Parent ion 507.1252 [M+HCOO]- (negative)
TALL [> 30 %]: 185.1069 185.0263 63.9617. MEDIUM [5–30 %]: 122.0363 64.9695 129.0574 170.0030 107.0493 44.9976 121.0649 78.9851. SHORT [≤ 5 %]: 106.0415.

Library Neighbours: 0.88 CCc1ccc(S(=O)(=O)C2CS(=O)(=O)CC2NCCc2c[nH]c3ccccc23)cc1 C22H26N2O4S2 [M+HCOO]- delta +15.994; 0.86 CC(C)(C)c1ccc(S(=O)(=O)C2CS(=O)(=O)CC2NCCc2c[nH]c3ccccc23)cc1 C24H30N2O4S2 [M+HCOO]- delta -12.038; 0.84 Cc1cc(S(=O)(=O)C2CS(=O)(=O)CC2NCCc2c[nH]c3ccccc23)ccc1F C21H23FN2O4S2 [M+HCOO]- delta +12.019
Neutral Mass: 462.1283
Formula: C22H26N2O5S2
Fragments: 185.1069 C12H13N2-, 185.0263 C8H9O3S-, 170.0030 C7H6O3S-, 129.0574 C9H7N-, 121.0649 C8H9O-, 107.0493 C7H7O-, 64.9695 HO2S-, 63.9617 O2S-
Groups: sulfone; methoxy; secondary amine; benzene ring; indole
Smiles: COc1ccc(S(=O)(=O)C2CS(=O)(=O)CC2NCCc2c[nH]c3ccccc23)cc1C
Instrument: Orbitrap ID-X
Collision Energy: NCE 60
